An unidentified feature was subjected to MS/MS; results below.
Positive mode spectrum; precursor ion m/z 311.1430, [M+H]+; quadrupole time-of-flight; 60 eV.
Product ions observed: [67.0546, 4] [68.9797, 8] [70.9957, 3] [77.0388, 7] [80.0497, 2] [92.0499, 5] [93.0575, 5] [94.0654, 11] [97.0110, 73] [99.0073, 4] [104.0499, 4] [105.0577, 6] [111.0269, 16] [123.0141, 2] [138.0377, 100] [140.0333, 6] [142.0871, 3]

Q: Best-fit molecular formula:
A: C15H22N2O3S
Q: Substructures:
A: ester, methoxy, tertiary amine, thiazole
Q: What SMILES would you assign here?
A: C(c1nc2c(s1)CCC2)N(CC(=O)OC)C1CCOCC1
Q: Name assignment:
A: methyl 2-[({4H,5H,6H-cyclopenta[d][1,3]thiazol-2-yl}methyl)(oxan-4-yl)amino]acetate
